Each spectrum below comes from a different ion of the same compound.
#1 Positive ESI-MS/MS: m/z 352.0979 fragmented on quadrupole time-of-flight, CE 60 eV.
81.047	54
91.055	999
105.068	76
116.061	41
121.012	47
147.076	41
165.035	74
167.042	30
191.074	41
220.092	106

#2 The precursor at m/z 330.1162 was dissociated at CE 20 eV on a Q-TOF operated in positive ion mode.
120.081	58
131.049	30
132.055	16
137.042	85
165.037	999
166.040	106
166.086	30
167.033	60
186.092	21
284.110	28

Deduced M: 329.1087 from 352.0979 as [M+Na]+; 329.1089 from 330.1162 as [M+H]+.
Formula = C18H19NO3S
Fragments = from the [M+Na]+ precursor, 121.012 C7H5S+; 116.061 C9H8+; 91.055 C7H7+
Name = (2R)-2-{[2-(3-methylthiophen-2-yl)cyclopropyl]formamido}-3-phenylpropanoic acid
Smiles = Cc1ccsc1C1CC1C(=O)NC(Cc1ccccc1)C(=O)O
